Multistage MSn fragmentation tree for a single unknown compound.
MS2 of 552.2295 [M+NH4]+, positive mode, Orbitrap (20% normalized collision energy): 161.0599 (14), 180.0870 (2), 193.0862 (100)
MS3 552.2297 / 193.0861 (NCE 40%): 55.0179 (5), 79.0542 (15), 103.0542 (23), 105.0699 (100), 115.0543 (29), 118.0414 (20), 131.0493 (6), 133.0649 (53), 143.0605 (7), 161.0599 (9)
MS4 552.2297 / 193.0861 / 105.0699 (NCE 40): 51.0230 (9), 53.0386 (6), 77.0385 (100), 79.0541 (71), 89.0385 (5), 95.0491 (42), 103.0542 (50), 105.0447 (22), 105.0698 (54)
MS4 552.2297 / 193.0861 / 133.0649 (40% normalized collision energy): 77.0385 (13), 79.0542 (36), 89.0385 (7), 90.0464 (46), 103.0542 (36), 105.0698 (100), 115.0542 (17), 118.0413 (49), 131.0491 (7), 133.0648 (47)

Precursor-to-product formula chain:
C23H38NO14+, minus C12H25NO11 gives C11H13O3+, minus C2H4O2 gives C9H9O+
{"formula": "C23H34O14", "smiles": "COc1cc(C=CCOC2OC(CO)C(O)C(O)C2O)cc(OC)c1OC1OC(CO)C(O)C(O)C1O", "name": "Isosyringinoside"}
